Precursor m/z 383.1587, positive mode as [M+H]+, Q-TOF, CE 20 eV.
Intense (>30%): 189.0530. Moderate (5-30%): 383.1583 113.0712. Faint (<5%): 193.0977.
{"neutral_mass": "382.1504", "formula": "C19H21F3N2O3", "groups": "amide; tertiary amine; benzene ring; piperazine; furan; trifluoromethyl", "name": "1-(3-methylfuran-2-carbonyl)-4-{[4-(2,2,2-trifluoroethoxy)phenyl]methyl}piperazine", "smiles": "Cc1ccoc1C(=O)N1CCN(Cc2ccc(OCC(F)(F)F)cc2)CC1"}
